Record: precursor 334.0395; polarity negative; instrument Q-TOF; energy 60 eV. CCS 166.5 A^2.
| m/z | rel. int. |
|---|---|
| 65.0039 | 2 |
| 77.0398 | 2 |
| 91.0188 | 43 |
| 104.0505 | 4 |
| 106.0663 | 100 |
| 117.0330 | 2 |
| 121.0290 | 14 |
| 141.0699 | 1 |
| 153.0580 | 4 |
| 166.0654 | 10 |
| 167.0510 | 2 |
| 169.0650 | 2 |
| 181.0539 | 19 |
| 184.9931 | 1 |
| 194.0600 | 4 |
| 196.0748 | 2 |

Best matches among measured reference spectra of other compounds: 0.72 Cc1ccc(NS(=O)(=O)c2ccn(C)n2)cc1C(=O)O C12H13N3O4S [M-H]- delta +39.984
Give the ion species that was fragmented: [M-H]-
Which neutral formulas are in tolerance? C11H9F4N5OS (+1.1 ppm), C15H13NO6S (+1.2 ppm), C8H10F5N5O2S (-2.3 ppm), C8H16ClF2N5OS2 (+4.4 ppm), C9H15F2NO8S (-5.6 ppm); 92 CHNOPSFCl formulas within 10 ppm
What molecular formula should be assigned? C15H13NO6S
What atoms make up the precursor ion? C15H12NO6S-
Propose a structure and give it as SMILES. CN(c1ccccc1C(=O)O)S(=O)(=O)c1ccc2c(c1)OCO2
